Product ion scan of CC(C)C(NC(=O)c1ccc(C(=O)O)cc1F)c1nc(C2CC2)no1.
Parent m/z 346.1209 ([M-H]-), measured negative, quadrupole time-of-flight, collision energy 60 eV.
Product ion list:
mz = 88.0201, 89.0278, 90.0354, 117.0223, 145.0402, 157.0531, 178.0981
Intensity = 26, 100, 3, 80, 2, 4, 12
